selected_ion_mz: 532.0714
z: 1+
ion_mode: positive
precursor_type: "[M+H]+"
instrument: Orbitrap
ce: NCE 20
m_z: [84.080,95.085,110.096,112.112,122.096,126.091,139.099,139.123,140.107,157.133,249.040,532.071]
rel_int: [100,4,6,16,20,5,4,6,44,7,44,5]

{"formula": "C21H21F3IN3O2", "class": "Benzene and substituted derivatives / Benzoic acids and derivatives", "groups": "amide, alcohol, secondary amine, aniline nitrogen, benzene ring, piperidine, aryl fluoride", "smiles": "O=C(c1ccc(F)c(F)c1Nc1ccc(I)cc1F)N1CC(O)(C2CCCCN2)C1", "name": "Cobimetinib"}
